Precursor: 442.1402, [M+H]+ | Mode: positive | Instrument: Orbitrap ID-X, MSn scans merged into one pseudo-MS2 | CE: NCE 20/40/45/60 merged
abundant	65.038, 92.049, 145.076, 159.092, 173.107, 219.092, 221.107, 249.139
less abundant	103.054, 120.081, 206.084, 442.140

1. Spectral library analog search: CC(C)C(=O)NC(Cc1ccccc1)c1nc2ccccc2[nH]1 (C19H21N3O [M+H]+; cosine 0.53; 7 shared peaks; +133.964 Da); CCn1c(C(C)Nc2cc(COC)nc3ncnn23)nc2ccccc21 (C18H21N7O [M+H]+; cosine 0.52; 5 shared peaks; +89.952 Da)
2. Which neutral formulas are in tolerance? C18H24F5N3S2 (-0.6 ppm), C19H25Cl2N5O3 (-1.2 ppm), C23H21F2N3O2S (+1.5 ppm), C11H22F3N5O10 (+2.4 ppm); 123 CHNOPSFCl formulas within 5 ppm
3. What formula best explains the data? C23H21F2N3O2S
4. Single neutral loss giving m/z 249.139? C6H5F2NO2S
5. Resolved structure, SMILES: CCn1c(CCc2ccccc2NS(=O)(=O)c2cc(F)ccc2F)nc2ccccc21
6. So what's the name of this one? N-{2-[2-(1-ETHYL-1H-1,3-BENZODIAZOL-2-YL)ETHYL]PHENYL}-2,5-DIFLUOROBENZENE-1-SULFONAMIDE
